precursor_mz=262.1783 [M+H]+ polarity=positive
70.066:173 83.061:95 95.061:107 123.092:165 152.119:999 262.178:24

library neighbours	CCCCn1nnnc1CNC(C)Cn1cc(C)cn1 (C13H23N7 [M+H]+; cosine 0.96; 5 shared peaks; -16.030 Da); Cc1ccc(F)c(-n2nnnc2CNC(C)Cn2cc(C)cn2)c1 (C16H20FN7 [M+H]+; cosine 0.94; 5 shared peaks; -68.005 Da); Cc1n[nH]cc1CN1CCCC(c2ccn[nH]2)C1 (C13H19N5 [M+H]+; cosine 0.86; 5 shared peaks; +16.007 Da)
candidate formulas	C9H20FN7O (-1.2 ppm), C12H19N7 (+3.2 ppm), C16H23NO2 (-7.1 ppm), C11H23N3O4 (+8.3 ppm), C9H23N7S (-9.7 ppm); 7 CHNOPSFCl formulas within 10 ppm
formula	C12H19N7
precursor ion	C12H20N7+
fragments	152.119 C8H14N3+; 123.092 C7H11N2+; 95.061 C5H7N2+; 83.061 C4H7N2+; 70.066 C4H8N+
smiles	CC(Cn1cc(C)cn1)NCc1nnnn1C1CC1
instrument	Bruker timsTOF Pro 2
collision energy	20/40/60 eV combined
ccs	161.2
